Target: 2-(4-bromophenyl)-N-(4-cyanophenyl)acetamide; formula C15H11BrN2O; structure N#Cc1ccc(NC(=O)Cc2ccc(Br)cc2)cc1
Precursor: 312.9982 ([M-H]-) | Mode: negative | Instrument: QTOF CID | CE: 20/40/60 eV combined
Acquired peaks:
INTENSE: 78.919,312.999. MODERATE: 117.046,168.966. FAINT: 194.945.
